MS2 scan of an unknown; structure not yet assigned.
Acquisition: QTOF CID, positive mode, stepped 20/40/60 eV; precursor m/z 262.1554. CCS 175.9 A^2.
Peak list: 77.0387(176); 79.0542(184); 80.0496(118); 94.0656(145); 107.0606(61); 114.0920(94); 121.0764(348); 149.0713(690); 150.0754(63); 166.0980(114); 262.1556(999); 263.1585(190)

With [M+H]+ as the ion type, we get M = 262.1554 - 1.0073 = 261.1481.
Note: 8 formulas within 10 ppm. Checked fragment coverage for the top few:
C7H19N9S -1.1 ppm, 47%
C14H19N3O2 +1.5 ppm, 88%
C9H20ClN7 +4.8 ppm, 57%
C12H24NO3P -4.8 ppm, 30%
C7H16FN9O +7.4 ppm, 88%
Equal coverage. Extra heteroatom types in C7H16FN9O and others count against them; C14H19N3O2 stands (+1.5 ppm, RDBE 7).
Top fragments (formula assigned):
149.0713 C8H9N2O+, loss of C6H11NO
121.0764 C7H9N2+, loss of C7H11NO2
94.0656 C6H8N+, loss of C8H12N2O2
79.0542 C6H7+, loss of C8H13N3O2
77.0387 C6H5+, loss of C8H15N3O2
This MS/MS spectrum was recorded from Cn1cc(C2CC2C(=O)NC2CC3CCC2O3)cn1, which has the formula C14H19N3O2.
